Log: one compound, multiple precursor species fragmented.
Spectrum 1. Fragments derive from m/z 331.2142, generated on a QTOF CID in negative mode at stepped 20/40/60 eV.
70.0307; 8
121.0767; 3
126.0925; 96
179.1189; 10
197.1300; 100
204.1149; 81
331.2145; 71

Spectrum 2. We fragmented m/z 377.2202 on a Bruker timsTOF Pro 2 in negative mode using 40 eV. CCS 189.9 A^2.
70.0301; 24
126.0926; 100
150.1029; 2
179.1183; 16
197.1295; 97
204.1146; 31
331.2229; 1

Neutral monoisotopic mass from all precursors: 332.2215 from 331.2142 as [M-H]-, 332.2220 from 377.2202 as [M+HCOO]-.
What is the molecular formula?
C18H28N4O2
Assign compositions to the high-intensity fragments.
from the [M+HCOO]- precursor, 204.1146 C11H14N3O-; 197.1295 C10H17N2O2-; 179.1183 C10H15N2O-; 126.0926 C7H12NO-; 70.0301 C3H4NO-
Elucidated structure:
O=C(CCNC(=O)C1CCCCC1)NCc1[nH]nc2c1CCCC2
